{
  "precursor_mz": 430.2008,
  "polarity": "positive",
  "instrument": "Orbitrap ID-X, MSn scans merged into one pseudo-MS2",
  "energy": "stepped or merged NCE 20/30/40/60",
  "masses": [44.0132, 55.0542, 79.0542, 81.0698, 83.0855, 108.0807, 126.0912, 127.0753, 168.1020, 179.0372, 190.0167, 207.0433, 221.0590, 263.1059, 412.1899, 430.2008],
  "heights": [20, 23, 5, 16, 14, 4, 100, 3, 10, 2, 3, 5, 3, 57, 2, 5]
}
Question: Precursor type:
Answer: [M+H]+
Question: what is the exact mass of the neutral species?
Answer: 429.1932
Question: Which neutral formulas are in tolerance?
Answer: C22H28ClN5O2 (+0.9 ppm), C17H29Cl2N9 (+2.9 ppm), C18H36ClNO6S (-3.9 ppm), C16H28F4N5O2P (+4.3 ppm); 60 CHNOPSFCl formulas within 5 ppm
Question: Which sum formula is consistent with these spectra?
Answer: C22H28ClN5O2
Question: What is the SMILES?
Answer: CC(=O)NC1CCCC(C(=O)Nc2cc(-c3cnn4c3CC(C)(C)C4)c(Cl)cn2)C1
